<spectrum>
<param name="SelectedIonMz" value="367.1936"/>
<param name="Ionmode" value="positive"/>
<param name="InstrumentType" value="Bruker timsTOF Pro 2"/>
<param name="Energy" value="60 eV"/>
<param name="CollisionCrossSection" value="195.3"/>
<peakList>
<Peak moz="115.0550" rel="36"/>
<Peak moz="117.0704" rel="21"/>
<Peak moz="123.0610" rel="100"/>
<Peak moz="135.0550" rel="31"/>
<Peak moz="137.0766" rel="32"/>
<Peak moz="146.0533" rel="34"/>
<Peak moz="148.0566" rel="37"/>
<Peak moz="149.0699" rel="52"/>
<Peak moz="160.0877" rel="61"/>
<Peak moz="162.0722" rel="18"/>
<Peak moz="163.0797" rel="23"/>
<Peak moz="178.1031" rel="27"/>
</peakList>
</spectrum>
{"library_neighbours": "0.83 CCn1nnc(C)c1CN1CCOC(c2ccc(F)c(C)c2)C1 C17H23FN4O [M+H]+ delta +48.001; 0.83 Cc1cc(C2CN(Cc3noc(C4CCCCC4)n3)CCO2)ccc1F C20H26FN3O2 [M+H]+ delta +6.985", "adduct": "[M+H]+", "neutral_mass": "366.1856", "formula": "C21H23FN4O", "fragments": "178.1031 C11H13FN+, 163.0797 C10H10FN+, 162.0722 C10H9FN+, 148.0566 C9H7FN+, 146.0533 C10H7F+, 137.0766 C9H10F+, 123.0610 C8H8F+, 117.0704 C9H9+", "rdbe": "12", "smiles": "Cc1cc(C2CN(Cc3nnc(-c4ccccc4)n3C)CCO2)ccc1F"}
